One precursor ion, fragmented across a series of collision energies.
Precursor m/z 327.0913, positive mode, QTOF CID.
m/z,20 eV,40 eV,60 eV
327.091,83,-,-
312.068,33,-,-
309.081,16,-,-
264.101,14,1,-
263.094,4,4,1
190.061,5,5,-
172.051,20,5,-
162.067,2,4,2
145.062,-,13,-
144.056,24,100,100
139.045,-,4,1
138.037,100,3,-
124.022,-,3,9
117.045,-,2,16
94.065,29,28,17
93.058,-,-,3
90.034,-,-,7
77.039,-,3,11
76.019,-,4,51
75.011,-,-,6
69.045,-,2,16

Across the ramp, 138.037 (C7H8NS+) is the base peak at the low end and 144.056 (C8H6N3+) at the high end.
1. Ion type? [M+H]+
2. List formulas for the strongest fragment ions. 312.068 C15H12N4O2S+; 309.081 C16H13N4OS+; 264.101 C15H12N4O+; 172.051 C9H6N3O+; 144.056 C8H6N3+; 138.037 C7H8NS+; 94.065 C6H8N+; 77.039 C6H5+
3. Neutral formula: C16H14N4O2S
4. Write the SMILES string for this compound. c1cccc(NC(=O)c2cc(-n3cccn3)ccn2)c1S(C)=O
